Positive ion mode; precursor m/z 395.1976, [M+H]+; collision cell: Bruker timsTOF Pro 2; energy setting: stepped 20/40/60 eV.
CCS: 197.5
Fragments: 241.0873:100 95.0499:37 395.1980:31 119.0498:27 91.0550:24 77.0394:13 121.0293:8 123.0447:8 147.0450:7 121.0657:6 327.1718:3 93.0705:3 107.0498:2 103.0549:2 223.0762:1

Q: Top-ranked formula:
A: C23H26N2O4
Q: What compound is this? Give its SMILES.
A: O=C(c1ccccc1OCCOc1ccccc1)N1CCN(C(=O)C2CC2)CC1
